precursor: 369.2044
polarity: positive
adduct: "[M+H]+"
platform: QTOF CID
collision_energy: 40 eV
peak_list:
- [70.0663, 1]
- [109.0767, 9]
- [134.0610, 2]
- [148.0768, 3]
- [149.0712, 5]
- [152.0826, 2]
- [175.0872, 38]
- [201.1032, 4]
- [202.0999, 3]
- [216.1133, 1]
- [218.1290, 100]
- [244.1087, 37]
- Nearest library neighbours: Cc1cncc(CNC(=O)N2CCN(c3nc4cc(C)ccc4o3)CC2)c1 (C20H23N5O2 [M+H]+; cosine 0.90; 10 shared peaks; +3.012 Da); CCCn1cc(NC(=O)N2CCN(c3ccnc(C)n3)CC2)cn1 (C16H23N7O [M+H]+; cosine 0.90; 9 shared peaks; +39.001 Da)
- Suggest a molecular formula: C19H24N6O2
- Formula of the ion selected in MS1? C19H25N6O2+
- Peak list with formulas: 244.1087 C13H14N3O2+; 218.1290 C12H16N3O+; 201.1032 C12H13N2O+; 175.0872 C10H11N2O+; 149.0712 C8H9N2O+; 109.0767 C6H9N2+
- Please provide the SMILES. Cc1ccc2oc(N3CCN(C(=O)NCCc4cnn(C)c4)CC3)nc2c1
